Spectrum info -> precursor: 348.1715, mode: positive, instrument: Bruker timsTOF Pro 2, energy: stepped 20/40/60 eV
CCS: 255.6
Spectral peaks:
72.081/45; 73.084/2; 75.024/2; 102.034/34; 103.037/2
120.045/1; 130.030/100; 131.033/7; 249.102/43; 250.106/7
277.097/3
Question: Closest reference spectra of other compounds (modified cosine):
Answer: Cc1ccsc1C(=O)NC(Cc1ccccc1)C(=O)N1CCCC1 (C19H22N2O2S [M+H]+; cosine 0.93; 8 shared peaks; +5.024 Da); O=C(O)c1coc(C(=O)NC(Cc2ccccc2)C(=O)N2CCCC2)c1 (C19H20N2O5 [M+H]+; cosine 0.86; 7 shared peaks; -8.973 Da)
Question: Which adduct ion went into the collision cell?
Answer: [M+H]+
Question: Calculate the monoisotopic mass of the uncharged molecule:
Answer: 347.1634
Question: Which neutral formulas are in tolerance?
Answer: C21H21N3O2 (+2.4 ppm), C20H26ClNO2 (-2.8 ppm), C12H28Cl2FN5O (-3.7 ppm), C11H27FN3O6P (+6.0 ppm); 52 CHNOPSFCl formulas within 10 ppm
Question: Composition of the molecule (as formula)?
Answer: C21H21N3O2
Question: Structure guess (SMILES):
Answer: N#Cc1cccc(C(=O)NC(Cc2ccccc2)C(=O)N2CCCC2)c1
